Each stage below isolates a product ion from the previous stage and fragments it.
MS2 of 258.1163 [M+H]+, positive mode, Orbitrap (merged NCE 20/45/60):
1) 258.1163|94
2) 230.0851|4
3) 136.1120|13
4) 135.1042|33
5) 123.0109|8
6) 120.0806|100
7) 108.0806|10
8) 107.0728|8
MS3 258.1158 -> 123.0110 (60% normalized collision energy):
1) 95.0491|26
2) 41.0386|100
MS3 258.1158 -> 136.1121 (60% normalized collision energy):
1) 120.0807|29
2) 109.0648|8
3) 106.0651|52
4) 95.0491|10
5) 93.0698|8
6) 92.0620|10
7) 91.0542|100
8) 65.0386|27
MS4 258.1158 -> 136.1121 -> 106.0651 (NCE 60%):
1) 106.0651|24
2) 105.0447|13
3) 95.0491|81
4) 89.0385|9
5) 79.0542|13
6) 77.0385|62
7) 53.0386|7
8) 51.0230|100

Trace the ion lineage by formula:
C12H20NO3S+ -(C9H13N)-> C3H7O3S+
C12H20NO3S+ -(C3H6O3S)-> C9H14N+ -(C2H6)-> C7H8N+
1. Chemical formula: C12H19NO3S
2. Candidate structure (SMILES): CCN(CCCS(=O)(=O)O)c1cccc(C)c1
